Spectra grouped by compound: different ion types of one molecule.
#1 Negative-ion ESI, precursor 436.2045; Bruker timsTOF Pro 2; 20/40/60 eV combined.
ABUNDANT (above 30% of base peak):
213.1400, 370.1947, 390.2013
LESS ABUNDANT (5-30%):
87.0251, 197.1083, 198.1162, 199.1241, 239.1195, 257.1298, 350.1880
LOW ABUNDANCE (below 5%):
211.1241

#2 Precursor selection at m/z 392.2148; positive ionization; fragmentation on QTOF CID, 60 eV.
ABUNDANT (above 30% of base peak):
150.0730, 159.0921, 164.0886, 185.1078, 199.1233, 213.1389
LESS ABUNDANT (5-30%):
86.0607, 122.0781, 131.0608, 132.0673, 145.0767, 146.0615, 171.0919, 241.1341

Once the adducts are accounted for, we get 391.2063 from 436.2045 as [M+HCOO]-, 391.2075 from 392.2148 as [M+H]+.
Predicted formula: C21H27F2N3O2. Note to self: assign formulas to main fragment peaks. from the [M+H]+ precursor, 213.1389 C14H17N2+, 185.1078 C12H13N2+, 164.0886 C7H12F2NO+, 159.0921 C10H11N2+, 150.0730 C6H10F2NO+. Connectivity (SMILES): O=C(Cn1c(C2CCCCC2)nc2ccccc21)N1CCOCC1CC(F)F.
